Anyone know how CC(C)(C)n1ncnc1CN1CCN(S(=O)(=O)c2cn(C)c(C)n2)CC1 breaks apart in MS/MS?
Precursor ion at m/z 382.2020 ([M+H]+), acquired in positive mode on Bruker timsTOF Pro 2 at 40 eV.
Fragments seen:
97.076 550 C5H9N2+
98.084 323 C5H10N2+
109.076 641 C6H9N2+
159.023 112
176.050 74
202.065 98
257.107 999 C10H17N4O2S+
326.139 97 C12H20N7O2S+
CCS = 193.5
